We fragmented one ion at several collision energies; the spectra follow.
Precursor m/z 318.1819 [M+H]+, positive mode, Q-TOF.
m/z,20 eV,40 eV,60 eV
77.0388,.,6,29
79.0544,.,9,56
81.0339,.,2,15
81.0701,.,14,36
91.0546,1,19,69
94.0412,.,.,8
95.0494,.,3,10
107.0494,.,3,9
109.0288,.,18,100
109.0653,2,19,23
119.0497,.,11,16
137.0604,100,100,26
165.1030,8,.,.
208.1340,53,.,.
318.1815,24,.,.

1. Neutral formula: C17H23N3O3
2. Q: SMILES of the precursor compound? CC(C)c1ccoc1C(=O)NC(c1nc(C2CC2)no1)C(C)C
